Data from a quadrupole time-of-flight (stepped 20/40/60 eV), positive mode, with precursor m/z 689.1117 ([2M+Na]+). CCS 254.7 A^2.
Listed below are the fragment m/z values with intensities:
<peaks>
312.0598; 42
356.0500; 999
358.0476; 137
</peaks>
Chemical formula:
C15H15N3O2S2
Interpreted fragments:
356.0500 C15H15N3NaO2S2+, 312.0598 C14H15N3NaS2+
Which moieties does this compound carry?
thiophene, thiazole
Resolved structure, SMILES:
C1CCCC1c1nc(Cn2nc(-c3cccs3)oc2=O)cs1
